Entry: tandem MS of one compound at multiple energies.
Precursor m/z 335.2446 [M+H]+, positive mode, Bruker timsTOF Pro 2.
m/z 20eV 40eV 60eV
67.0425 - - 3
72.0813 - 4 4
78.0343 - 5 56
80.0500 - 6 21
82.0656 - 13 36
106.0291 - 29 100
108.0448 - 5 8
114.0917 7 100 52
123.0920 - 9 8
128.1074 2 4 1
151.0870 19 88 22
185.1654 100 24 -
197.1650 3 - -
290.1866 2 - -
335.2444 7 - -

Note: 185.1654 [C10H21N2O+] is the top peak at low CE, replaced by 106.0291 [C6H4NO+] once the energy is high.
FRAGMENTS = 185.1654 C10H21N2O+, 151.0870 C8H11N2O+, 114.0917 C6H12NO+, 106.0291 C6H4NO+, 82.0656 C5H8N+, 80.0500 C5H6N+, 78.0343 C5H4N+
FORMULA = C18H30N4O2
SMILES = COC1CC(CN2CCCC2)N(Cc2ccc(C(=O)N(C)C)[nH]2)C1
